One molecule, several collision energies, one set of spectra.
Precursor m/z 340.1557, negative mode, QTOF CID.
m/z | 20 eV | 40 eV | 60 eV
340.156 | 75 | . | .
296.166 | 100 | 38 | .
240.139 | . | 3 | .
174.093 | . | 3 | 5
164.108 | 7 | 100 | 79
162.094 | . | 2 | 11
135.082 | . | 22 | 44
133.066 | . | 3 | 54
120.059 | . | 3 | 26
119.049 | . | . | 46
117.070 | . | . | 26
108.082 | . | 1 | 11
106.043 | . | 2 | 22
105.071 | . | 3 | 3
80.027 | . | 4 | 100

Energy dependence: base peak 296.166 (C19H22NO2-) at low CE -> 80.027 (C5H4O-) at high CE.
- which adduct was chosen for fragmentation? [M-H]-
- What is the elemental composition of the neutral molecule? C20H23NO4
- Translate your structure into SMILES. CC(C(=O)N1CCC(Cc2occc2C(=O)O)CC1)c1ccccc1
- Name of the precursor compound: 2-{[1-(2-phenylpropanoyl)piperidin-4-yl]methyl}furan-3-carboxylic acid
